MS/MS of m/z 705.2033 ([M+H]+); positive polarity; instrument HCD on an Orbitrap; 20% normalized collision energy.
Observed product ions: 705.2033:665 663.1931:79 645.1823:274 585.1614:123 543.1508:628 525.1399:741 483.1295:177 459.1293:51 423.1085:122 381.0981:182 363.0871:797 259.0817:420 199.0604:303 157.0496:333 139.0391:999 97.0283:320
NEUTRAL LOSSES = C6H12O6 (a hexose) to 525.1399
FORMULA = C33H36O17
SMILES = COc1c(C2OCC(OC(C)=O)C(OC(C)=O)C2OC(C)=O)c(O)cc2oc(-c3ccc(OC4OC(CO)C(O)C(O)C4O)cc3)cc(=O)c12
